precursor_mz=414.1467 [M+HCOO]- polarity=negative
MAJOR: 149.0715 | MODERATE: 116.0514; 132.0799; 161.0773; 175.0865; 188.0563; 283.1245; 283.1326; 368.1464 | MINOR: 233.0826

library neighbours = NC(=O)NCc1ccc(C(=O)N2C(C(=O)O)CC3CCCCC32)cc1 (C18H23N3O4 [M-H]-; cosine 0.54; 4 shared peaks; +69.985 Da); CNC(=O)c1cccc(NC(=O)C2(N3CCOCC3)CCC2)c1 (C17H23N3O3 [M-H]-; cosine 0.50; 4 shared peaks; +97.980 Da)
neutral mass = 369.1489
candidate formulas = C20H20FN3O3 (-1.0 ppm), C14H25ClFN3O5 (+4.9 ppm), C13H23N9S2 (-8.9 ppm), C14H29Cl2N5S (-9.7 ppm); 77 CHNOPSFCl formulas within 10 ppm
formula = C20H20FN3O3
smiles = NC(=O)Cc1ccc(NC2CC(=O)N(CCc3ccc(F)cc3)C2=O)cc1
instrument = Bruker timsTOF Pro 2
collision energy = 40 eV
ccs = 197.6
